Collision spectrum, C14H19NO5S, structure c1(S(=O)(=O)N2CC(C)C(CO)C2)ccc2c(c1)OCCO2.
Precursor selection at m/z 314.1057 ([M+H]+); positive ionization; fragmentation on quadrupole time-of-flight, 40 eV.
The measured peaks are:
Peak m/z | height
199.0065 | 0.06
163.0504 | 0.05
151.0394 | 0.15
135.0447 | 1.00
114.0916 | 0.06
107.0133 | 0.39
98.0966 | 0.03
96.0811 | 0.04
